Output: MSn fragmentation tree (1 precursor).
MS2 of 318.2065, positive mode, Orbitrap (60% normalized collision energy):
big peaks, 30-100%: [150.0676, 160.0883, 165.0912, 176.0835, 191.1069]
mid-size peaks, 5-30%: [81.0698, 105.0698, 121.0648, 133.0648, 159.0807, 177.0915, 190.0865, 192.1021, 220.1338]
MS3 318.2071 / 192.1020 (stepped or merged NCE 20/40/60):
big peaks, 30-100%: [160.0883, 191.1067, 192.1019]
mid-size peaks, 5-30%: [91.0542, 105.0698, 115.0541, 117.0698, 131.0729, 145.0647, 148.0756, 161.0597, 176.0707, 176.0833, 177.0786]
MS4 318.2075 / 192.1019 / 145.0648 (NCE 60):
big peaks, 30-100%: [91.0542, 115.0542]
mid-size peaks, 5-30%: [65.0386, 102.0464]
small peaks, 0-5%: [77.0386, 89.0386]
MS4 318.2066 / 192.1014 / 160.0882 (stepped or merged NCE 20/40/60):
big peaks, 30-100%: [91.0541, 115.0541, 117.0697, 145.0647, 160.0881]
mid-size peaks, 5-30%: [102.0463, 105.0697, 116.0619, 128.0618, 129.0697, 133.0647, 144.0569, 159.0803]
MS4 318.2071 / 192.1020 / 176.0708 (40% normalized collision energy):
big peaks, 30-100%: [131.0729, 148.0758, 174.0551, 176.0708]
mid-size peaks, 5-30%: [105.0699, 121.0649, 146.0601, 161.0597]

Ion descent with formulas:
C19H28NO3+, minus C8H14O gives C11H14NO2+, minus CH5NO gives C10H9O+
C19H28NO3+, minus C8H14O gives C11H14NO2+, minus H2NO gives C11H12O+
C19H28NO3+, minus C8H14O gives C11H14NO2+, minus CH4 gives C10H10NO2+
1. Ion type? [M+H]+
2. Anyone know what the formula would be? C19H27NO3
3. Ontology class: Tetrahydroisoquinolines
4. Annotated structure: COc1cc2c(cc1OC)C1CC(=O)C(CC(C)C)CN1CC2
